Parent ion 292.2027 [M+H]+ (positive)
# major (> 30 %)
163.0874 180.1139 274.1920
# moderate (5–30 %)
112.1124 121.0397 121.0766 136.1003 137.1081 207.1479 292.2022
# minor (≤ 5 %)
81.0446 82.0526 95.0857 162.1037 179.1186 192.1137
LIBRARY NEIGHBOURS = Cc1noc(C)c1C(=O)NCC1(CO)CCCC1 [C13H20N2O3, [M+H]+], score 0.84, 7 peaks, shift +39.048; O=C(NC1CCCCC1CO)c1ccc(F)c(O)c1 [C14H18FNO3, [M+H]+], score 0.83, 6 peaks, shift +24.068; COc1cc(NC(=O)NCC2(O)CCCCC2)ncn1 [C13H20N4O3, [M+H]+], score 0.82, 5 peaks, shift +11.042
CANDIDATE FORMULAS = C16H25N3O2 (+2.6 ppm), C15H30ClNO2 (-3.7 ppm), C11H23F2N7 (-9.9 ppm); 9 CHNOPSFCl formulas within 10 ppm
FORMULA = C16H25N3O2
FRAGMENTS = 274.1920 C16H24N3O+; 180.1139 C9H14N3O+; 163.0874 C9H11N2O+; 137.1081 C8H13N2+; 121.0766 C7H9N2+
RDBE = 6
SMILES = CC(C)(O)C(NC(=O)c1cnc2n1CCCCC2)C1CC1
INSTRUMENT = Bruker timsTOF Pro 2
COLLISION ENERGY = 40 eV
CCS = 174.1
